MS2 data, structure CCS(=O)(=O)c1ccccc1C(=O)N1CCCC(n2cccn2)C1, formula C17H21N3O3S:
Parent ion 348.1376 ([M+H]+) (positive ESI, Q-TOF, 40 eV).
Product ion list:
168.9959 / 100 = C7H5O3S+
170.9928 / 5
197.0272 / 34 = C9H9O3S+
199.0245 / 2
CCS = 172.0
